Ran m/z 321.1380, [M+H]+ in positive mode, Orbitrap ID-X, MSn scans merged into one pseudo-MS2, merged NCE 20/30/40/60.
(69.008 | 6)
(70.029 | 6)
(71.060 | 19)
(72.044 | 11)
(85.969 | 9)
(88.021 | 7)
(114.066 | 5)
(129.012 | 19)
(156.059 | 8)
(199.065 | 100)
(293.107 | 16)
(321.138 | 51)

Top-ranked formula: C15H20N4O2S. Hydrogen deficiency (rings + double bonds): 8. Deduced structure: CCOc1nc(SCCOc2ccccc2)nc(N(C)C)n1.
